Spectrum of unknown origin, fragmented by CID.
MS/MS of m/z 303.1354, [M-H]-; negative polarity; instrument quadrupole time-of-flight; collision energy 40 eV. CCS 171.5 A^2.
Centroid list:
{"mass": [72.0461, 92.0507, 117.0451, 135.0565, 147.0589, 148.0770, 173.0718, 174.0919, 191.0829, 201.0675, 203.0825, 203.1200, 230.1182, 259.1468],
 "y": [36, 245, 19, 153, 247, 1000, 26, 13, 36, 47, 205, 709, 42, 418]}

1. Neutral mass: 304.1423
2. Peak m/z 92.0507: C6H6N-
3. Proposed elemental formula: C16H20N2O4
4. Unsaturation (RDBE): 8
5. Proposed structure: CCC(=O)Nc1cccc(C(=O)N2CC(C)C(C(=O)O)C2)c1
